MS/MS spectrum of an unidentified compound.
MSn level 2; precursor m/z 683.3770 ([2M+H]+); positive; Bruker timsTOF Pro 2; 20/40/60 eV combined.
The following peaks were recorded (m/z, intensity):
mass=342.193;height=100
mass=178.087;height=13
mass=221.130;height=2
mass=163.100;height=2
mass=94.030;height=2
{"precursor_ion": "C36H47N10O4+", "fragments": "342.193 C18H24N5O2+, 178.087 C10H12NO2+", "formula": "C18H23N5O2", "rdbe": "10", "smiles": "CC(C)Cc1cc(C(=O)N2CCN(c3ncccn3)CC2)cc(O)n1", "name": "6-(2-methylpropyl)-4-[4-(pyrimidin-2-yl)piperazine-1-carbonyl]pyridin-2-ol"}
